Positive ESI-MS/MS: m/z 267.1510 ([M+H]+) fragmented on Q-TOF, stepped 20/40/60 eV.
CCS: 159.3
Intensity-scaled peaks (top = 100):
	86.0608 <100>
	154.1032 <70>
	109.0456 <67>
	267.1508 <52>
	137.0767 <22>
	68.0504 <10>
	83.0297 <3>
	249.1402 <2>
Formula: C14H19FN2O2
Smiles: CC(Cc1ccccc1F)NC(=O)C1CC(O)CN1
